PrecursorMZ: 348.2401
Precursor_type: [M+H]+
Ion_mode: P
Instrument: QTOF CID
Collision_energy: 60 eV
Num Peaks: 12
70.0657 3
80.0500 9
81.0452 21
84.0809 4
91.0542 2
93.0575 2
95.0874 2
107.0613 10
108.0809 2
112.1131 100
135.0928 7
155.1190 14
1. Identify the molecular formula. C18H29N5O2
2. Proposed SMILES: CC(=O)N1CCC(CCNC(=O)N2CCCCC2c2cn[nH]c2)CC1
